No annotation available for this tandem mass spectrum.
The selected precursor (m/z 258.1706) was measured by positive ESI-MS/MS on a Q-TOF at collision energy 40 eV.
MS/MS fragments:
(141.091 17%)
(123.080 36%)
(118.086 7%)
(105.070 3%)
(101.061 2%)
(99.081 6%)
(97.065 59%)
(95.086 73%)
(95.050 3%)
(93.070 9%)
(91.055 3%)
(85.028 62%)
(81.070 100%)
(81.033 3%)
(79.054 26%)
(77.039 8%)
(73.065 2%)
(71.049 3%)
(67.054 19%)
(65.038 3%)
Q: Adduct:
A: [M+H]+
Q: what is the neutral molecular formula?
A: C13H23NO4
Q: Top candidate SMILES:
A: COC(=O)C(C)(C)NC(=O)CCC1CCCCO1
